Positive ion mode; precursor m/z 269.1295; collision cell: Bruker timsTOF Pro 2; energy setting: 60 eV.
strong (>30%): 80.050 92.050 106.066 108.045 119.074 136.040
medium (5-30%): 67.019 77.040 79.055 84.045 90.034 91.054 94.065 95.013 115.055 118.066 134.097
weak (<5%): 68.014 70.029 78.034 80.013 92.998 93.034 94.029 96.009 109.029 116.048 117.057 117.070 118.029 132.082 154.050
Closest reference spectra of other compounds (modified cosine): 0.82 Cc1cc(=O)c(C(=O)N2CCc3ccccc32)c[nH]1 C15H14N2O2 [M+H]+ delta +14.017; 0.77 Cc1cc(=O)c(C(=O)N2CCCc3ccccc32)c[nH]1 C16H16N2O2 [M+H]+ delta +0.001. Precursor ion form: [M+H]+. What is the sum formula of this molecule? C16H16N2O2. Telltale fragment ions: 91.054 = benzyl/tropylium. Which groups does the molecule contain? amide, benzene ring, pyridine. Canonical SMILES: Cc1cc(=O)c(C(=O)N2CC(C)c3ccccc32)c[nH]1. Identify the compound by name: 2-methyl-5-(3-methyl-2,3-dihydro-1H-indole-1-carbonyl)-1,4-dihydropyridin-4-one.
